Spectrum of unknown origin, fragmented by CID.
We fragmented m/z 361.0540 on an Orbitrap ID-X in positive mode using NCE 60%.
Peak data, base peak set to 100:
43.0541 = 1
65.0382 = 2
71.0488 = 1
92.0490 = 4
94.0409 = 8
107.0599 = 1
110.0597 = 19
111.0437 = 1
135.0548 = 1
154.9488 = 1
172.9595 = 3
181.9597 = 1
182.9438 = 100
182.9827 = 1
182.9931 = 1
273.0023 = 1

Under [M+H]+, neutral M equals 361.0540 - 1.0073 = 360.0467 Da.
The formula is C17H17BrN2O2 (-1.7 ppm, RDBE 10).
Main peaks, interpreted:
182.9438 C7H4BrO+, loss of C10H14N2O
92.0490 C6H6N+, loss of C11H12BrNO2
Confirmed: CCCC(=O)Nc1cccc(NC(=O)c2ccccc2Br)c1 (C17H17BrN2O2).
